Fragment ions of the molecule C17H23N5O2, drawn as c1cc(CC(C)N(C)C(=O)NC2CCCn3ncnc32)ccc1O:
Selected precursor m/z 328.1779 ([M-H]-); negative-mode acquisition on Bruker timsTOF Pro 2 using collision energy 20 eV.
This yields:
strong, above 30% of base peak: [133.0651, 164.1077, 194.1041, 328.1776]
weak, below 5%: [73.0419, 137.0818]
